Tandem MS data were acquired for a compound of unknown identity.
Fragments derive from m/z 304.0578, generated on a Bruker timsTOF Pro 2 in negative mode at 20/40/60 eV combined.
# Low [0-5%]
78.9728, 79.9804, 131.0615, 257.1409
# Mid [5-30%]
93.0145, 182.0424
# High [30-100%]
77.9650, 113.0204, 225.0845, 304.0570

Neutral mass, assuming [M-H]-: 304.0578 + 1.0073 = 305.0651 Da.
58 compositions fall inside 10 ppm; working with C11H13F2N3O3S (+1.7 ppm; RDBE 6).
The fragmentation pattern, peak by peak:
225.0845 C11H11F2N2O-, loss of HNO2S
182.0424 C9H6F2NO-, loss of C2H6N2O2S
113.0204 C6H3F2-, loss of C5H9N3O3S
93.0145 C6H2F-, loss of C5H10FN3O3S
77.9650 NO2S-, loss of C11H12F2N2O
Annotated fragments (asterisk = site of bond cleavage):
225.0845 *N1CCN(C(=O)c2ccc(F)c(F)c2)CC1
113.0204 *c1ccc(F)c(F)c1
77.9650 *S(N)(=O)=O
The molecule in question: 4-(3,4-difluorobenzoyl)piperazine-1-sulfonamide (C11H13F2N3O3S), SMILES NS(=O)(=O)N1CCN(C(=O)c2ccc(F)c(F)c2)CC1.
